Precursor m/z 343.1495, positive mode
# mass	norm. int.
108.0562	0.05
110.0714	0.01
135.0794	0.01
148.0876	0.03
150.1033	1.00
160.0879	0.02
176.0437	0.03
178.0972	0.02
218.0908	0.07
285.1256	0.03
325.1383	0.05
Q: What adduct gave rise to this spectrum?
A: [M+H]+
Q: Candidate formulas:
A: C14H17F3N6O (+1.8 ppm), C10H24FN6O2PS (+5.6 ppm), C11H18N8O5 (+6.5 ppm); 62 CHNOPSFCl formulas within 10 ppm
Q: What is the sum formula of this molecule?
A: C14H17F3N6O
Q: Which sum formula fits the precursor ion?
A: C14H18F3N6O+
Q: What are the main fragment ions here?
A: 325.1383 C14H16F3N6+; 218.0908 C9H11F3N3+; 176.0437 C6H5F3N3+; 108.0562 C5H6N3+
Q: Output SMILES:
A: Cn1ccc(N2CCCC(Nc3ccn(CC(F)(F)F)n3)C2=O)n1
Q: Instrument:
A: Bruker timsTOF Pro 2
Q: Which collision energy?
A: 40 eV
Q: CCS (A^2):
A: 173.0
